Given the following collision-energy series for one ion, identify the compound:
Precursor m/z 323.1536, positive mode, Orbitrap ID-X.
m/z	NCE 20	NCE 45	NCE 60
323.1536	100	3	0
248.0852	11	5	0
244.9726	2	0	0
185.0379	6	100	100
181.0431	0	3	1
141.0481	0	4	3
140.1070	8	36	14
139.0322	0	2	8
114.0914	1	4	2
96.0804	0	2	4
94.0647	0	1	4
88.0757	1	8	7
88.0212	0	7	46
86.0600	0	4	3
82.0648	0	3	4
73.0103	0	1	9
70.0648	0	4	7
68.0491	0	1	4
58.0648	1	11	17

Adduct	[M+H]+
Fragments	248.0852 C12H14N3OS+, 140.1070 C8H14NO+, 58.0648 C3H8N+
Formula	C15H22N4O2S
Smiles	CN1CCOC2CCN(C(=O)c3csc(NC4CC4)n3)CC21
